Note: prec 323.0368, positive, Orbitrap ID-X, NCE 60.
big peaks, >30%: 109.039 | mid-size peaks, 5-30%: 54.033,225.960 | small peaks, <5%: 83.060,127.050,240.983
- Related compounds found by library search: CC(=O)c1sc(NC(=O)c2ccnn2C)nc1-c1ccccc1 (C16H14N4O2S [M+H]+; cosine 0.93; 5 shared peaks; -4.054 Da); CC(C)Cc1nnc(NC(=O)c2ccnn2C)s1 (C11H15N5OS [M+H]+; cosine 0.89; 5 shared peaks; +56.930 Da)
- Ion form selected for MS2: [M+H]+
- Formula: C13H11ClN4O2S
- SMILES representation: COc1ccc(Cl)c2sc(NC(=O)c3ccnn3C)nc12
